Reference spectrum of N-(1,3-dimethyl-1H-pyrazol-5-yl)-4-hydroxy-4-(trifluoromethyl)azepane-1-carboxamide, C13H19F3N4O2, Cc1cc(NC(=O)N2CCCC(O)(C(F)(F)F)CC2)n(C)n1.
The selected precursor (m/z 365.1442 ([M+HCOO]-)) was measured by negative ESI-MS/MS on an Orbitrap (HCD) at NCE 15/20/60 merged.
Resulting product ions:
dominant, >30%: 319.1388 | intermediate, 5-30%: 110.0718; 68.9952; 182.0793; 112.0763; 57.0341; 249.1352 | minor, <5%: 41.9981
